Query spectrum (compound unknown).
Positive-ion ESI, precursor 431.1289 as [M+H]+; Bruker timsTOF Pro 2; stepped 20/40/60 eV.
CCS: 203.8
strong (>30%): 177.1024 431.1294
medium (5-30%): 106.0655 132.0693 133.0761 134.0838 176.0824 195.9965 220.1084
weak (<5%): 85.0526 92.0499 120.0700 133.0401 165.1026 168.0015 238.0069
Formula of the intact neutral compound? C21H20ClFN4O3. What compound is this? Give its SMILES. Cc1onc(-c2c(F)cccc2Cl)c1C(=O)NCc1ccc(N2CCOCC2)nc1.
